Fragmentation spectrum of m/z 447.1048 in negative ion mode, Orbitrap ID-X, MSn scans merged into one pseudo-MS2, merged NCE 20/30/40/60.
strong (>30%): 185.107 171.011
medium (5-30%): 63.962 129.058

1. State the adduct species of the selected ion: [M-H]-
2. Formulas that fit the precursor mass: C21H24N2O5S2 (-1.3 ppm), C14H26Cl2N4O8 (-1.5 ppm), C10H25F4N6O3PS2 (+3.9 ppm); 164 CHNOPSFCl formulas within 5 ppm
3. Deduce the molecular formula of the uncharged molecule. C21H24N2O5S2
4. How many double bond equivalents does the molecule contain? 11
5. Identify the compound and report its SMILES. COc1ccc(S(=O)(=O)C2CS(=O)(=O)CC2NCCc2c[nH]c3ccccc23)cc1
